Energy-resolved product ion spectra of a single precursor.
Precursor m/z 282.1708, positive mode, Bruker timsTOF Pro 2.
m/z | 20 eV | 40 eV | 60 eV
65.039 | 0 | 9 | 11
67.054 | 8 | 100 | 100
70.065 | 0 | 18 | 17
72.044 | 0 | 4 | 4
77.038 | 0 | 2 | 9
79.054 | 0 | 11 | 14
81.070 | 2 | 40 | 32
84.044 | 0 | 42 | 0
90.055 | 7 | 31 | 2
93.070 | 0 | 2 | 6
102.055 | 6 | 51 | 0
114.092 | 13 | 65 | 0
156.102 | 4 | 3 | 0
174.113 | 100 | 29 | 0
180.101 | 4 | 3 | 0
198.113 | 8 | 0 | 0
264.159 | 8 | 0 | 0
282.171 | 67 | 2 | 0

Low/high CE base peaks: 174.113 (C8H16NO3+) / 67.054 (C5H7+).
{"adduct": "[M+H]+", "formula": "C15H23NO4", "smiles": "O=C(O)CCN(C(=O)CC1C=CCC1)C1CCOCC1"}
